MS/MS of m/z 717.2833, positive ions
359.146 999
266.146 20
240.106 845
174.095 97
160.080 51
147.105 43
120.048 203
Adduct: [2M+H]+
Formula: C16H26N2O3S2
Smiles: S1(=O)CCN(C(C)(C)CNc2ccc(S(=O)(=O)CC)cc2)CC1
Instrument: Bruker timsTOF Pro 2
Collision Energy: 40 eV
Ccs: 249.2
